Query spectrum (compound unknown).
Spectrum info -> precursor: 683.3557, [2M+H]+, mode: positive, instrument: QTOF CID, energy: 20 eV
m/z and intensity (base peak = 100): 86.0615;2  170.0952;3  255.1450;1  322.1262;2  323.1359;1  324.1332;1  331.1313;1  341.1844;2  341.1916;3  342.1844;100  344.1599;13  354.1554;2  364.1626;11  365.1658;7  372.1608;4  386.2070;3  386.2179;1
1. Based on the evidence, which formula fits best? C19H23N3O3
2. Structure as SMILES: Cc1noc(C2CC(O)CN2C(=O)Cc2ccc3c(c2)CCCC3)n1
